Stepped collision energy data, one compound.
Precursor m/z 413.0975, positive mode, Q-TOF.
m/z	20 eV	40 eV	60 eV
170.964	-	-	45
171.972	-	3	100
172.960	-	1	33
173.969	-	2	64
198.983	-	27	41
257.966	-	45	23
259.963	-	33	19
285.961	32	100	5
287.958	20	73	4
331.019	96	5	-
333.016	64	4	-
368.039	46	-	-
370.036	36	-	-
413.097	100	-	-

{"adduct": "[M+H]+", "fragments": "368.039 C16H16Cl2N3OS+, 331.019 C12H13Cl2N4OS+, 285.961 C10H6Cl2N3OS+, 257.966 C9H6Cl2N3S+", "formula": "C18H22Cl2N4OS", "smiles": "CCNC(=O)CSc1nnc(-c2ccc(Cl)cc2Cl)n1C1CCCCC1"}
